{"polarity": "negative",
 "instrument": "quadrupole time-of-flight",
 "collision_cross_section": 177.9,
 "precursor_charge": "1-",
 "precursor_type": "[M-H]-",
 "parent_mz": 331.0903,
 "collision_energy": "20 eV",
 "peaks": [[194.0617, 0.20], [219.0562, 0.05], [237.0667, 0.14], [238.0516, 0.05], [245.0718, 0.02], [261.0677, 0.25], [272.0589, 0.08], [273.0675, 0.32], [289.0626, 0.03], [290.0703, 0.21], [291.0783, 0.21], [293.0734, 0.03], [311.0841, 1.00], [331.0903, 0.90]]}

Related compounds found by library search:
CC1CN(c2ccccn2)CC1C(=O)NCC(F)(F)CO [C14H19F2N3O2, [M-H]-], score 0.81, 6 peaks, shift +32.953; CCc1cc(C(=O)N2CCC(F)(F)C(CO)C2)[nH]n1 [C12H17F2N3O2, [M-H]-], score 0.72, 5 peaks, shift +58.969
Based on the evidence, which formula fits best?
C17H14F2N2O3
Annotated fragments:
311.0841 C17H12FN2O3-, 291.0783 C17H11N2O3-, 273.0675 C17H9N2O2-, 237.0667 C14H9N2O2-, 194.0617 C13H8NO-
Identify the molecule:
N-(2,2-difluoro-3-hydroxypropyl)-3-phenyl-2,1-benzoxazole-5-carboxamide
Which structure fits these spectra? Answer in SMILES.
O=C(NCC(F)(F)CO)c1ccc2noc(-c3ccccc3)c2c1
